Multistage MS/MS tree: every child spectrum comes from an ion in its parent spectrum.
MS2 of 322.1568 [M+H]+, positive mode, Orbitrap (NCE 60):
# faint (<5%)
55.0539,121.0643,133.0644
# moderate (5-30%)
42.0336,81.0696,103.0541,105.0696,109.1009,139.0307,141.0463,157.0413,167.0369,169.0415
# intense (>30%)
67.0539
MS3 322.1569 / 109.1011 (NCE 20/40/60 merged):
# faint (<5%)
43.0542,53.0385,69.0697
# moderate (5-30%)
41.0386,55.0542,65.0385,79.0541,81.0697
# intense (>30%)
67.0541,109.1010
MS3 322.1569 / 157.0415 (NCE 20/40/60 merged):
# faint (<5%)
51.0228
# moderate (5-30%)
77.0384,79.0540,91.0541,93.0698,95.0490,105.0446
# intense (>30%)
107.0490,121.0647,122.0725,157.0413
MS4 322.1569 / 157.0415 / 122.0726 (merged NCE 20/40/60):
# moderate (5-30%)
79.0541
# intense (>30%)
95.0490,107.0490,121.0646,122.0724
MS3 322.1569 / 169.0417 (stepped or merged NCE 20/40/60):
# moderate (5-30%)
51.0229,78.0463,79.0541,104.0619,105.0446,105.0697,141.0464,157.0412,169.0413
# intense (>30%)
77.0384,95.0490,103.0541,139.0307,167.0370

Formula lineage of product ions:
C18H25ClNO2+, minus C10H12ClNO2 gives C8H13+
C18H25ClNO2+, minus C10H15NO gives C8H10ClO+, minus Cl gives C8H10O+
C18H25ClNO2+, minus C9H15NO gives C9H10ClO+
Molecular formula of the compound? C18H24ClNO2
Predicted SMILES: Cc1cc(OCC(=O)NCCC2=CCCCC2)cc(C)c1Cl
Exam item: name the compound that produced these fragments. 2-(4-chloro-3,5-dimethylphenoxy)-N-[2-(1-cyclohexen-1-yl)ethyl]acetamide
